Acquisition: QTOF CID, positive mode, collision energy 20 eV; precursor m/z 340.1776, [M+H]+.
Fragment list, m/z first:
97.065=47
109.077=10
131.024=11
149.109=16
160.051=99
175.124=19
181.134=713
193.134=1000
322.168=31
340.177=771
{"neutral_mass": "339.1695", "precursor_ion": "C18H22N5O2+", "fragments": "193.134 C11H17N2O+, 181.134 C10H17N2O+, 160.051 C8H6N3O+", "formula": "C18H21N5O2", "rdbe": "11", "groups": "amide; nitrile; pyridine; pyrazole", "smiles": "CCn1nccc1C1OCCCC1CNC(=O)c1cc(C#N)ccn1", "name": "4-cyano-N-{[(2R,3S)-2-(1-ethyl-1H-pyrazol-5-yl)oxan-3-yl]methyl}pyridine-2-carboxamide"}
